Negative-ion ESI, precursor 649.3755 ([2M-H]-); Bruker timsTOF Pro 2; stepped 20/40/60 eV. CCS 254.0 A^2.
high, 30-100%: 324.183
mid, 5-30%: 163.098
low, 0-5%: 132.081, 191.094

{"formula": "C18H23N5O", "smiles": "CC1Cc2ccccc2N1C(=O)CN1CCC(c2nnc[nH]2)CC1"}
